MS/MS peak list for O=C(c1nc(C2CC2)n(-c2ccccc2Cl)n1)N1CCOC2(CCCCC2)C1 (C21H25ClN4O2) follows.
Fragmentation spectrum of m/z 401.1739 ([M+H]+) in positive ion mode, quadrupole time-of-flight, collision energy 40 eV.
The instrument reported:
strong (>30%): 246.043 264.054 289.086 307.097
medium (5-30%): 245.060 290.083 95.086
weak (<5%): 138.129 151.007
CCS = 195.7
